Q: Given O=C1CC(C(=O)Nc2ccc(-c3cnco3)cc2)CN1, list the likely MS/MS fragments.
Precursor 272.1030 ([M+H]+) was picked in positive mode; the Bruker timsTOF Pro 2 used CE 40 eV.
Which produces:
106.0659:100[C7H8N+] 215.0824:91[C12H11N2O2+] 133.0766:58[C8H9N2+] 118.0658:44[C8H8N+] 132.0688:35[C8H8N2+] 84.0455:34[C4H6NO+] 161.0720:33[C9H9N2O+] 131.0627:32[C8H7N2+] 169.0769:23[C11H9N2+] 116.0502:23[C8H6N+] 243.0767:22[C13H11N2O3+] 159.0559:22[C9H7N2O+]
